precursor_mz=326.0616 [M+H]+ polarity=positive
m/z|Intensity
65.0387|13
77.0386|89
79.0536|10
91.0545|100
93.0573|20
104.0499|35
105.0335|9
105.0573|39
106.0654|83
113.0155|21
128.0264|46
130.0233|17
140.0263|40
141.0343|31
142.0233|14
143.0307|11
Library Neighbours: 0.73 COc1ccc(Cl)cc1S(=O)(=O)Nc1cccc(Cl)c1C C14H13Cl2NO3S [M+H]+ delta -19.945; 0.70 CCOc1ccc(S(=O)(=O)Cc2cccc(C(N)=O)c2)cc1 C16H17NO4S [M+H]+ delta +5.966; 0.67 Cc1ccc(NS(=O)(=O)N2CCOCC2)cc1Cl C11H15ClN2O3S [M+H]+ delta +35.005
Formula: C15H16ClNO3S
Rdbe: 8
Smiles: COc1ccc(C)cc1S(=O)(=O)Nc1cccc(Cl)c1C
Instrument: Bruker timsTOF Pro 2
Collision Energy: 60 eV
Ccs: 170.6
